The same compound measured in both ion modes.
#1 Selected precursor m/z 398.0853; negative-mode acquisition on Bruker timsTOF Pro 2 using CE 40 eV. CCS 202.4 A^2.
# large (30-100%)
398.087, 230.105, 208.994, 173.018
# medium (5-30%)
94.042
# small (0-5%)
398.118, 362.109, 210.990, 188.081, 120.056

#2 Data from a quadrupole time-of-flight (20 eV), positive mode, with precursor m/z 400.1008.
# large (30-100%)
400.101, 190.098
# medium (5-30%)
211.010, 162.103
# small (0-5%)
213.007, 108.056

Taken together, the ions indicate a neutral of 399.0926 from 398.0853 as [M-H]-, 399.0935 from 400.1008 as [M+H]+.
Question: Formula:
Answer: C19H18ClN5OS
Question: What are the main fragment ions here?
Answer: from the [M+H]+ precursor, 211.010 C9H8ClN2S+; 190.098 C10H12N3O+; 162.103 C9H12N3+
Question: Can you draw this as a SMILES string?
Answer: O=C(Nc1nc(-c2ccccc2Cl)cs1)C1CCN(c2cnccn2)CC1
Question: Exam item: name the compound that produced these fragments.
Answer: N-[4-(2-chlorophenyl)-1,3-thiazol-2-yl]-1-(pyrazin-2-yl)piperidine-4-carboxamide
